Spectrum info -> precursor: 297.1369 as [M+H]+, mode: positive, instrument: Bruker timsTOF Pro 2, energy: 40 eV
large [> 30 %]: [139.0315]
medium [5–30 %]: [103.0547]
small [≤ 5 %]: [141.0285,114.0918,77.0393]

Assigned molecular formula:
C15H21ClN2O2
Please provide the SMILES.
COCC1(C(N)=O)CCCN1Cc1ccc(Cl)cc1C
Structure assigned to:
1-[(4-chloro-2-methylphenyl)methyl]-2-(methoxymethyl)pyrrolidine-2-carboxamide
